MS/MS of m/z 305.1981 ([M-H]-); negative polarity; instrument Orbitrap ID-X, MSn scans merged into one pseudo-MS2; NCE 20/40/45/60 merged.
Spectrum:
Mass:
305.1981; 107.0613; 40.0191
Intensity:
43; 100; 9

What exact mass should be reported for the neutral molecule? 306.2056. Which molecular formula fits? C16H26N4O2. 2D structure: Cc1nc2c([nH]1)CC(C(=O)NCCCN1CCOCC1)CC2.
